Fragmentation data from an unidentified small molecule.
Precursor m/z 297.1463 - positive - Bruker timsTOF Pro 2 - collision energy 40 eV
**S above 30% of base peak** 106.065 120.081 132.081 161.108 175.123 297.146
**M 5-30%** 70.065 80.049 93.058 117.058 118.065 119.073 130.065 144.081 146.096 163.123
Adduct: [M+H]+
Neutral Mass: 296.1386
Precursor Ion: C15H17N6O+
Fragments: 175.123 C11H15N2+; 161.108 C10H13N2+; 120.081 C8H10N+
Formula: C15H16N6O
Rdbe: 11
Smiles: N#Cc1ncn(CC(=O)N2CCC(c3ccncc3)CC2)n1
